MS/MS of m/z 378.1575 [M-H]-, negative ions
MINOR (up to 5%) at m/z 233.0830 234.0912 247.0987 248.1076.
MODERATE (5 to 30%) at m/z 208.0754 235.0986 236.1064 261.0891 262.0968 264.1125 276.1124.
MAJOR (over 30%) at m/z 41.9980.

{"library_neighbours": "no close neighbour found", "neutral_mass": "379.1644", "candidate_formulas": "C20H21N5O3 (+0.9 ppm), C17H30FNO3S2 (-0.9 ppm), C15H21F4N5O2 (+4.3 ppm); 39 CHNOPSFCl formulas within 5 ppm", "formula": "C20H21N5O3", "fragments": "247.0987 C15H11N4-, 235.0986 C14H11N4-, 41.9980 CNO-", "diagnostic_ions": "41.9980 = cyanate", "smiles": "O=C(NC)NC(=O)Cn1c2c(c(=O)n3nc(-c4cccc(C)c4)cc13)CCC2", "instrument": "Orbitrap ID-X", "collision_energy": "NCE 60"}
